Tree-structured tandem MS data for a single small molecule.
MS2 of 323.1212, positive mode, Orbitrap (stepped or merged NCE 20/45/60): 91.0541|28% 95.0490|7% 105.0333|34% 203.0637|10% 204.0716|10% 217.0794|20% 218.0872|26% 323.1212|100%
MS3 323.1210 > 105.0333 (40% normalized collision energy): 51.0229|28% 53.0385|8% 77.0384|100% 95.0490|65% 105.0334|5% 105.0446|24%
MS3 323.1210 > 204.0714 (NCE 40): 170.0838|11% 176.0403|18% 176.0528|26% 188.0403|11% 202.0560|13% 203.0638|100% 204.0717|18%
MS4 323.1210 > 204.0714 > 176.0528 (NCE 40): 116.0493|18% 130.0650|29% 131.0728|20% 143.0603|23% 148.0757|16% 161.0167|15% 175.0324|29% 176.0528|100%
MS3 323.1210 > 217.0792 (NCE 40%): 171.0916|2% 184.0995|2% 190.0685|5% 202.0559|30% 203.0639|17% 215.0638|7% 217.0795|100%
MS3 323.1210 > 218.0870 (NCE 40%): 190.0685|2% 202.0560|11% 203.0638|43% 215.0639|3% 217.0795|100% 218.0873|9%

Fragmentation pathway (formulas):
C19H19N2OS+ -(C12H14N2S)-> C7H5O+
C19H19N2OS+ -(C8H7O)-> C11H12N2S+ -(CH2N)-> C10H10NS+
C19H19N2OS+ -(C7H6O)-> C12H13N2S+
C19H19N2OS+ -(C7H5O)-> C12H14N2S+
adduct	[M+H]+
formula	C19H18N2OS
smiles	Cc1nc(SCC(=O)c2ccccc2)c(C#N)c2c1CCCC2
name	1-methyl-3-[(2-oxo-2-phenylethyl)sulfanyl]-5,6,7,8-tetrahydro-4-isoquinolinecarbonitrile
